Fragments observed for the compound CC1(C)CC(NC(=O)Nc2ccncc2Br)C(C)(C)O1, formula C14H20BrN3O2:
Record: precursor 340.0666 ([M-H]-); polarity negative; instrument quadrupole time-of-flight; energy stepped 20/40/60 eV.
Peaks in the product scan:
**over 30%** 170.956 [C5H4BrN2-]
**5 to 30%** 78.920 [Br-]; 91.031 [C5H3N2-]; 340.067 [C14H19BrN3O2-]
Collision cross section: 175.3
